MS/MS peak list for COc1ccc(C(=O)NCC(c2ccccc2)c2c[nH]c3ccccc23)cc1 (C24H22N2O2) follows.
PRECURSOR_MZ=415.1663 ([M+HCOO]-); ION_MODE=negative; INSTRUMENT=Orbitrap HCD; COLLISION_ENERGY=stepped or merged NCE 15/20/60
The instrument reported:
above 30% of base peak at m/z 369.1592 [C24H21N2O2-].
5-30% at m/z 41.9979 [CNO-]; 44.9976; 150.0547 [C8H8NO2-].
below 5% at m/z 128.0495 [C9H6N-]; 205.0879.
